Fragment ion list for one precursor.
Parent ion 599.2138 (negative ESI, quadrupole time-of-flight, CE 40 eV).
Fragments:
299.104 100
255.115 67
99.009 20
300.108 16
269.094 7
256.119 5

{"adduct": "[2M-H]-", "formula": "C16H16N2O4", "smiles": "Cc1nc(-c2cccc(N3CC(C(=O)O)CC3=O)c2)oc1C"}
